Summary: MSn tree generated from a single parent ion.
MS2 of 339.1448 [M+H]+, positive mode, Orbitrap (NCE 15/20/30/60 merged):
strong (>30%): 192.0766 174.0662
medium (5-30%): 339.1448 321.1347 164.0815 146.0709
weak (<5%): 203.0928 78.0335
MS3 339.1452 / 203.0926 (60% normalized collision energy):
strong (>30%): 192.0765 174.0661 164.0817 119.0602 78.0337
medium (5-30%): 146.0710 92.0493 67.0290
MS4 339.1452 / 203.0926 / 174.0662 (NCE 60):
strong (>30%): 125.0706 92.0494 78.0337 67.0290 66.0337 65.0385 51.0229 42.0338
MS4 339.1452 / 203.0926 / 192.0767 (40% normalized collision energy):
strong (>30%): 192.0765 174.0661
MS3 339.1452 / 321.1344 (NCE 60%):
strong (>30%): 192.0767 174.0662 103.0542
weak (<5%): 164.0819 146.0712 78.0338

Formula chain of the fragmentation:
C18H19N4O3+, minus C8H8O2 gives C10H11N4O+, minus CH3N gives C9H8N3O+
C18H19N4O3+, minus H2O gives C18H17N4O2+
Q: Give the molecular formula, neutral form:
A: C18H18N4O3
Q: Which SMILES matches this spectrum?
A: OC(=O)C(CNC(=O)c1cnn2c(C)cc(C)nc12)c1ccccc1
